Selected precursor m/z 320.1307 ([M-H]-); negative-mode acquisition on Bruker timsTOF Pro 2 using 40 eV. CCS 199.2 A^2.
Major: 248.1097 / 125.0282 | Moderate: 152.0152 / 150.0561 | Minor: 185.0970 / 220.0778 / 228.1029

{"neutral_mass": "321.1376", "candidate_formulas": "C8H22F2N5O4P (+0.7 ppm), C17H20FNO4 (+1.1 ppm), C15H22F3NOS (+1.7 ppm); 36 CHNOPSFCl formulas within 10 ppm", "formula": "C17H20FNO4", "rdbe": "8", "groups": "carboxylic acid, amide, benzene ring, aryl fluoride", "smiles": "CC(Oc1ccc(NC(=O)CC2=CCCCC2)cc1F)C(=O)O"}
